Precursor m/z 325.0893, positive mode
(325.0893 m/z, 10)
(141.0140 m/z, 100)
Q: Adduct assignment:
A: [M+H]+
Q: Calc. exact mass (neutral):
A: 324.0823
Q: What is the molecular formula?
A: C17H10F2N4O
Q: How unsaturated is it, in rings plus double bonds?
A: 14
Q: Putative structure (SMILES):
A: Fc1ccc(F)c(-c2nc(-c3cccc(-c4ccn[nH]4)c3)no2)c1
Q: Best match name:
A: 5-(2,5-DIFLUOROPHENYL)-3-[3-(1H-PYRAZOL-5-YL)PHENYL]-1,2,4-OXADIAZOLE
Q: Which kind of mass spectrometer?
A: Orbitrap ID-X
Q: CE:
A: 30% (normalized)
